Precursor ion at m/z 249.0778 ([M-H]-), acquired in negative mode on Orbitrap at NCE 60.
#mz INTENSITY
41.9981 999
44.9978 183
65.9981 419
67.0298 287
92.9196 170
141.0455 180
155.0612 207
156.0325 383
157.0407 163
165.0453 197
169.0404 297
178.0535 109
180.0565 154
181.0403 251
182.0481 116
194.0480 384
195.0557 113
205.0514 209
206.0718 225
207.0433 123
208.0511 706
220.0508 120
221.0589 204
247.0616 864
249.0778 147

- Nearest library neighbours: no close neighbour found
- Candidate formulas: C14H10N4O (-1.5 ppm), C6H12ClFN8 (-2.7 ppm), C9H10F4N4 (+3.7 ppm), C11H19FOS2 (-4.2 ppm), C7H7FN10 (+4.6 ppm); 10 CHNOPSFCl formulas within 5 ppm
- State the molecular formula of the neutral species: C14H10N4O
- Annotate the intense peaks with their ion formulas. 208.0511 C12H6N3O-; 194.0480 C12H6N2O-; 41.9981 CNO-
- Indicative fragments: 41.9981 = cyanate
- Double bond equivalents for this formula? 12
- Chemotaxonomic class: Pyridines and derivatives / Bipyridines and oligopyridines
- Detected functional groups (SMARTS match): nitrile; pyridine; imidazole
- 2D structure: Cc1[nH]c(=O)c(C#N)cc1-c1ccc2nccn2c1
- What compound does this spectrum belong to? Olprinone
